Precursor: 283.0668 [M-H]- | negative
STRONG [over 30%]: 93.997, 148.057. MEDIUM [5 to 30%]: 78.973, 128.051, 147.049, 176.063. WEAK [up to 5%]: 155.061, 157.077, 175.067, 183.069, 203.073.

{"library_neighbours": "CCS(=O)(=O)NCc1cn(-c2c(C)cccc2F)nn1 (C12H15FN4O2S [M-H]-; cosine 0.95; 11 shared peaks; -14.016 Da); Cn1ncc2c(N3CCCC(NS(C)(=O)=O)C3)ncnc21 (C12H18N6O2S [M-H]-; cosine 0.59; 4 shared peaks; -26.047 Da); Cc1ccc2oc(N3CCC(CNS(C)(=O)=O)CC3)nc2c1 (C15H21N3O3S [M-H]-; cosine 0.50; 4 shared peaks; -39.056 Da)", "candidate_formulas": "C11H13FN4O2S (-0.9 ppm), C13H17ClN2OS (-3.3 ppm), C10H17FO6S (+3.8 ppm), C11H10F2N4O3 (+7.0 ppm), C9H12F4N4S (+7.7 ppm); 41 CHNOPSFCl formulas within 10 ppm", "formula": "C11H13FN4O2S", "fragments": "176.063 C9H7FN3-; 157.077 C10H9N2-; 155.061 C10H7N2-; 93.997 CH4NO2S-; 78.973 HNO2S-", "smiles": "O=S(C)(=O)NCc1cn(-c2c(C)cccc2F)nn1", "instrument": "Bruker timsTOF Pro 2", "collision_energy": "20 eV"}
